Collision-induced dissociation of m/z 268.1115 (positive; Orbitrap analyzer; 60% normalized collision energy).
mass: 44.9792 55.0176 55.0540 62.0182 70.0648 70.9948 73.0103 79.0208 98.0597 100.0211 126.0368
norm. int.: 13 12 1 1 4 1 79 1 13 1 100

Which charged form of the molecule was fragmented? [M+H]+
Computed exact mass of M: 267.1041
Possible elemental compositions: C12H17N3O2S (+0.3 ppm), C10H11F2N7 (-0.7 ppm), C10H19FNO4P (+2.4 ppm); 10 CHNOPSFCl formulas within 5 ppm
Write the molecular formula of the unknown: C12H17N3O2S
Key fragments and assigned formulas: 126.0368 C6H8NS+, 98.0597 C5H8NO+, 70.0648 C4H8N+, 55.0176 C3H3O+
Structure, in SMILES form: Cc1cnc(C(C)NC(=O)C2CCCC(=O)N2)s1
